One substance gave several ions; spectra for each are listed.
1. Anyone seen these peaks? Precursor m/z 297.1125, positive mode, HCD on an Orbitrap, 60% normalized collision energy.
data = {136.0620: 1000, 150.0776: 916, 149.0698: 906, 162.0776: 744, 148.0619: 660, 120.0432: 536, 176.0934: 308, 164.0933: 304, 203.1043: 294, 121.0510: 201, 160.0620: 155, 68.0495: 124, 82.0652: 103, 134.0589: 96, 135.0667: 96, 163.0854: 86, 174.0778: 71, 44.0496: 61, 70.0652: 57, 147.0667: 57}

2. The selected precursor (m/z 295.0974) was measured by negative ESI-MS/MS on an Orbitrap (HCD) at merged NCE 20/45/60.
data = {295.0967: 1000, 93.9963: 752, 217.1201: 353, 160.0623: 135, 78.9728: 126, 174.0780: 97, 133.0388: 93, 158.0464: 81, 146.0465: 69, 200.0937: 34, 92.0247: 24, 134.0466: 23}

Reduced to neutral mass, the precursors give 296.1052 from 297.1125 as [M+H]+, 296.1047 from 295.0974 as [M-H]-.
Write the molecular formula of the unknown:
C11H16N6O2S
Top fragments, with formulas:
from the [M-H]- precursor, 217.1201 C10H13N6-; 174.0780 C8H8N5-; 160.0623 C7H6N5-; 93.9963 CH4NO2S-; 78.9728 HNO2S-
Propose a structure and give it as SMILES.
CC1CN(c2ncnc3nc[nH]c23)CCN1S(C)(=O)=O
